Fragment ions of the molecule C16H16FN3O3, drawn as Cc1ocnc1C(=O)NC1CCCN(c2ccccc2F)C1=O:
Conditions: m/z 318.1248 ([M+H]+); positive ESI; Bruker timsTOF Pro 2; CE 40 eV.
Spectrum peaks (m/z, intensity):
(110.0242 0.20) = C5H4NO2+;(122.0404 0.10) = C7H5FN+;(124.0563 0.11) = C7H7FN+;(164.0876 1.00) = C10H11FN+;(192.0820 0.04) = C11H11FNO+
Collision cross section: 169.4
